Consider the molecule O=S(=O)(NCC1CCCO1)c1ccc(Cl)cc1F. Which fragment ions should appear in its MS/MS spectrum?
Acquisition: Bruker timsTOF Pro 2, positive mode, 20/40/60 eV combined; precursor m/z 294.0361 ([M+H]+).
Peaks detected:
221.980	420	C7H6ClFNO2S+
209.980	751	C6H6ClFNO2S+
192.952	910	C6H3ClFO2S+
156.997	121
144.986	498
128.991	827	C6H3ClF+
116.991	278
108.984	312	C6H2Cl+
93.015	62	C6H2F+
85.065	999	C5H9O+
71.048	75	C4H7O+
67.054	414	C5H7+
CCS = 156.1
